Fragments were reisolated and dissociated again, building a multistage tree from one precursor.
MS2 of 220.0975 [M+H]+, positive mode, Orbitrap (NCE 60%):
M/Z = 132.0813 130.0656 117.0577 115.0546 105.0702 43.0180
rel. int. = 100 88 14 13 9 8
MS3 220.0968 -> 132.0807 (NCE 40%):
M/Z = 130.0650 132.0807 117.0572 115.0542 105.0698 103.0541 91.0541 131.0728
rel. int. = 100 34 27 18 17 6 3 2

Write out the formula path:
C12H14NO3+ -(C3H4O3)-> C9H10N+
Formula: C12H13NO3
Smiles: O=C(C)N1Cc2ccccc2CC1C(=O)O
